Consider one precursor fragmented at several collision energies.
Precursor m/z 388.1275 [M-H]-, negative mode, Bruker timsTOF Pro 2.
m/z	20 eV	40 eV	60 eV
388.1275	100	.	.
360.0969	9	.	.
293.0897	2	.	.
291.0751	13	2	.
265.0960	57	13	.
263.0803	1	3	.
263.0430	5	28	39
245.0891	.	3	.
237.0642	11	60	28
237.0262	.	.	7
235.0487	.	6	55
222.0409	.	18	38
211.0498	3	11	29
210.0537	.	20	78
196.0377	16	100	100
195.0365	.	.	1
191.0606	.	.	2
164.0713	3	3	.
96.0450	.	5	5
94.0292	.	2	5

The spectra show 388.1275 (C20H17F3N3O2-) as the strongest signal at low energy, with 196.0377 (C10H5F3N-) taking its place at high energy.
{"fragments": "291.0751 C15H10F3N2O-; 265.0960 C14H12F3N2-; 237.0642 C12H8F3N2-; 235.0487 C12H6F3N2-; 222.0409 C11H5F3N2-; 211.0498 C10H6F3N2-; 210.0537 C11H7F3N-; 196.0377 C10H5F3N-", "formula": "C20H18F3N3O2", "smiles": "O=C(NCc1ccco1)C1CCCN1c1ccnc2cc(C(F)(F)F)ccc12"}
